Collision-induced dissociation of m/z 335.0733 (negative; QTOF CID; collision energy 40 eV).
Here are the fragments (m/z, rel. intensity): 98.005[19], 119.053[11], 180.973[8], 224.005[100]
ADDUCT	[M-H]-
FORMULA	C15H17ClN4OS
SMILES	CC(Sc1nnc(-c2ccccc2Cl)n1C)C(=O)NC1CC1
